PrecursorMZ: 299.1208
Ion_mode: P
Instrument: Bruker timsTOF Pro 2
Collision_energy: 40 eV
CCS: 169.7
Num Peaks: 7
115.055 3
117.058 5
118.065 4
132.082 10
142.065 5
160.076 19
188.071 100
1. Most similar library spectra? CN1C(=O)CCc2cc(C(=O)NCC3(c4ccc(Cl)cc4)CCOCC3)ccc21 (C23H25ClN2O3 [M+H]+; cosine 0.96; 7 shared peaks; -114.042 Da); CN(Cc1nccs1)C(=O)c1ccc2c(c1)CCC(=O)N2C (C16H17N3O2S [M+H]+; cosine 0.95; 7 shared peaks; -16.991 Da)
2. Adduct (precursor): [M+H]+
3. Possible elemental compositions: C14H16F2N2O3 (+2.1 ppm), C10H15FN8S (+3.6 ppm), C17H15FN2O2 (+5.9 ppm), C8H19ClN6O4 (-7.1 ppm); 37 CHNOPSFCl formulas within 10 ppm
4. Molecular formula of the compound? C14H16F2N2O3
5. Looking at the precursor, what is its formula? C14H17F2N2O3+
6. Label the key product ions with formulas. 160.076 C10H10NO+, 142.065 C10H8N+, 118.065 C8H8N+
7. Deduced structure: O=C(NCC(O)C(F)F)c1ccc2c(c1)CCC(=O)N2C
